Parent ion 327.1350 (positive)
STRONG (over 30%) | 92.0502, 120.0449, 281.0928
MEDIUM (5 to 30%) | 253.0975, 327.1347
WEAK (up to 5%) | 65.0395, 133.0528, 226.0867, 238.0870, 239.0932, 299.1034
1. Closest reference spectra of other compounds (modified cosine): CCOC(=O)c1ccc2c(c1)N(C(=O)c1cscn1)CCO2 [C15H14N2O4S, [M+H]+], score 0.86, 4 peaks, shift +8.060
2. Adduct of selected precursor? [M+H]+
3. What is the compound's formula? C18H18N2O4
4. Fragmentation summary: 281.0928 C16H13N2O3+, 253.0975 C15H13N2O2+, 133.0528 C8H7NO+, 120.0449 C7H6NO+, 92.0502 C6H6N+
5. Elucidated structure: CCOC(=O)c1ccc2c(c1)N(C(=O)c1cncc(C)c1)CCO2
6. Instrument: Bruker timsTOF Pro 2
7. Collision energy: stepped 20/40/60 eV
8. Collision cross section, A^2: 178.5
